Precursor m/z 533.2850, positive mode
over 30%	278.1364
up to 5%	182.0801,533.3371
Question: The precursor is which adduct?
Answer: [2M+Na]+
Question: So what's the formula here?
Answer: C13H21NO4
Question: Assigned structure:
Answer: COCC1(C(=O)O)CCN(C(=O)C2CCCC2)C1
Question: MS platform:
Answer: Bruker timsTOF Pro 2
Question: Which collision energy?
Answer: 40 eV
Question: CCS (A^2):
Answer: 223.4
